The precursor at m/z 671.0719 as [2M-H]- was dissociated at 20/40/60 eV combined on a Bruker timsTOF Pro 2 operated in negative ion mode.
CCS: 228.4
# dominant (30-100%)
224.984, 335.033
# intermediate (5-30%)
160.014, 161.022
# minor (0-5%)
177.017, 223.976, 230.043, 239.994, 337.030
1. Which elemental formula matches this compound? C12H11F3N2O4S
2. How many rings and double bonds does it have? 7
3. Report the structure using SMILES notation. Cc1noc(C)c1NS(=O)(=O)c1cc(O)cc(C(F)(F)F)c1
